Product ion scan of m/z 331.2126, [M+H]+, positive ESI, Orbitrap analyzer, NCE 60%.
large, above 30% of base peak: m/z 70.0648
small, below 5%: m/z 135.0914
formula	C18H26N4O2
precursor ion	C18H27N4O2+
groups	urea; pyrrolidine; pyrazole
smiles	C1CC(c2cnn(C)c2)N(C(=O)NC2C3CCOC3C23CCC3)C1
